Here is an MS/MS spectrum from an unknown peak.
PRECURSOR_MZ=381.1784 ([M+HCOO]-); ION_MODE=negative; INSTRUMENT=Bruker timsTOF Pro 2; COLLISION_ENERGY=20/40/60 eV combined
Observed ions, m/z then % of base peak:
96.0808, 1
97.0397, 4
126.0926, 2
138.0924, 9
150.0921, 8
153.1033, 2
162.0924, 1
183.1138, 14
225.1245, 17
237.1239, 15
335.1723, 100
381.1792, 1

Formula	C16H24N4O4
Name	(3aR,7aR)-N-methyl-2-[4-(3-methyl-1,2,4-oxadiazol-5-yl)butanoyl]-octahydropyrano[3,4-c]pyrrole-7a-carboxamide
Smiles	CNC(=O)C12CCOCC1CN(C(=O)CCCc1nc(C)no1)C2
